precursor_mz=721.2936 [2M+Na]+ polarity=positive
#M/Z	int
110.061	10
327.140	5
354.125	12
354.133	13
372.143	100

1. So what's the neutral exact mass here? 349.1525
2. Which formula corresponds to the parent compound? C18H23NO6
3. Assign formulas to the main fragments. 372.143 C18H23NNaO6+; 110.061 C6H8NO+
4. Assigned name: 4-hydroxy-1-[4-(oxan-4-yloxy)benzoyl]piperidine-4-carboxylic acid
5. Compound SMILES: O=C(c1ccc(OC2CCOCC2)cc1)N1CCC(O)(C(=O)O)CC1
6. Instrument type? Bruker timsTOF Pro 2
7. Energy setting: 60 eV
8. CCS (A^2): 283.8
